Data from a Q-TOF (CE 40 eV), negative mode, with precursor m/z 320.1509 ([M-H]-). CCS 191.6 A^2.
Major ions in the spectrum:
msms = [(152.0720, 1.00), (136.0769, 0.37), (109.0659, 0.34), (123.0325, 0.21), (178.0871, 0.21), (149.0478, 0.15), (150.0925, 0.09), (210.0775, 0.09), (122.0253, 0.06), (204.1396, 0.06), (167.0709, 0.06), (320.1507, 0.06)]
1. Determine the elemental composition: C17H23NO5
2. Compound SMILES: CCCc1occc1C(=O)NC1CCOC2(C1)CC(C(=O)O)C2
